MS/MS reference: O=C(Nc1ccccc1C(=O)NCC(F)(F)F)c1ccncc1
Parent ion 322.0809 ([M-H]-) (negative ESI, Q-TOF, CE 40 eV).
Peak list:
78.036 (700)
103.996 (139)
169.077 (308)
178.066 (1000)
197.073 (265)
203.027 (265)
206.072 (159)
208.064 (220)
209.073 (549)
234.068 (437)
262.062 (161)
264.057 (162)
Collision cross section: 165.0
